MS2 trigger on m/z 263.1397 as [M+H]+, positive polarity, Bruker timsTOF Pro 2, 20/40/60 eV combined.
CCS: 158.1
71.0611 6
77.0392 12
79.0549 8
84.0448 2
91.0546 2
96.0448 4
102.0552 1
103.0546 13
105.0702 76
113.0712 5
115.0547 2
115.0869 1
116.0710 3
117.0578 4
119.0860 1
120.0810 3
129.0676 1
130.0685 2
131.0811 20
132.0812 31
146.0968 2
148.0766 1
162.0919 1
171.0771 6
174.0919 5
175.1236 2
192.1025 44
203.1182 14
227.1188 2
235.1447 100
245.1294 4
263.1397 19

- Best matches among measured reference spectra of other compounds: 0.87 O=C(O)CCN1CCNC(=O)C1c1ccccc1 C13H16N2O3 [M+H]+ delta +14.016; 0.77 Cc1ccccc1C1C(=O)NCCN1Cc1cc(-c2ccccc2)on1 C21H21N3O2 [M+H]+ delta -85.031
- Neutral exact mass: 262.1317
- Formula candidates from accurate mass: C11H19FN2O4 (-1.8 ppm), C14H18N2O3 (+2.6 ppm), C13H23ClO3 (-4.4 ppm), C14H18F4 (-7.8 ppm); 13 CHNOPSFCl formulas within 10 ppm
- What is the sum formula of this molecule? C14H18N2O3
- Top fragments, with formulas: 235.1447 C13H19N2O2+, 192.1025 C11H14NO2+, 132.0812 C9H10N+, 131.0811 C5H11N2O2+, 105.0702 C8H9+
- Characteristic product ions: 77.0392 = phenyl
- Compound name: 3-[2-(2-methylphenyl)-3-oxopiperazin-1-yl]propanoic acid
- Connectivity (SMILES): Cc1ccccc1C1C(=O)NCCN1CCC(=O)O
